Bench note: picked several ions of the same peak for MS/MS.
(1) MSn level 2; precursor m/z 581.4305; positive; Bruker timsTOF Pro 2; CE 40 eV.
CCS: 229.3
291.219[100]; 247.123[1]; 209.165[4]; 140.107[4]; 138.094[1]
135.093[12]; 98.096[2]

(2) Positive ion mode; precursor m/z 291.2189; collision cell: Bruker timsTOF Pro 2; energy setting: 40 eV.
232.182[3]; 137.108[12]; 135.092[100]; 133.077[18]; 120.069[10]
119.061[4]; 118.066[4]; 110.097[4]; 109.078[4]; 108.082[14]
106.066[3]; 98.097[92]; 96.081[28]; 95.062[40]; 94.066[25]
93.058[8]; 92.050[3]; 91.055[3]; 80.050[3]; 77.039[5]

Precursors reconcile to 290.2116 from 581.4305 as [2M+H]+; 290.2116 from 291.2189 as [M+H]+.
- Suggest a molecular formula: C16H26N4O
- Assign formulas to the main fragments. from the [2M+H]+ precursor, 291.219 C16H27N4O+; 209.165 C12H21N2O+; 140.107 C8H14NO+; 135.093 C8H11N2+
- Assigned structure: CC(=O)N1CCC(CN2CCCC2c2cnn(C)c2)CC1
